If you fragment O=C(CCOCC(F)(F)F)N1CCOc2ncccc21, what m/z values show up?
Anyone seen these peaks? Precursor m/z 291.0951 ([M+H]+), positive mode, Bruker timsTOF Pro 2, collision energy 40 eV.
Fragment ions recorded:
>30% | 137.0718
5-30% | 82.0659 [C5H8N+], 92.0502, 109.0768, 113.0218 [C3H4F3O+], 119.0613
<5% | 78.0345, 135.0562
CCS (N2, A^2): 155.8
